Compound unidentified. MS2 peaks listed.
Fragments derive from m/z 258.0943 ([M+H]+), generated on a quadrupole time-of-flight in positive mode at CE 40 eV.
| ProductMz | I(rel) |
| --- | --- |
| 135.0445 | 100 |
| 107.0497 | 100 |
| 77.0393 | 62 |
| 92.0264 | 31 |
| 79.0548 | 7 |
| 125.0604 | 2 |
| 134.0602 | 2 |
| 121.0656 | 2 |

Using [M+H]+, the arithmetic 258.0943 - 1.0073 gives 257.0870 Da for M.
Formula: C12H13F2NO3, +2.6 ppm, RDBE 6 (one of 17 candidates at 10 ppm).
Fragments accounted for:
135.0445 C8H7O2+, loss of C4H7F2NO; methylenedioxybenzyl or methoxybenzoyl
107.0497 C7H7O+, loss of C5H7F2NO2
77.0393 C3H6FO+, loss of C9H8FNO2
Possible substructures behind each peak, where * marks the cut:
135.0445 *C(=O)c1cccc(OC)c1
107.0497 *c1cccc(OC)c1
The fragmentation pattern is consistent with COc1cccc(C(=O)N2CC(OC(F)F)C2)c1, formula C12H13F2NO3.
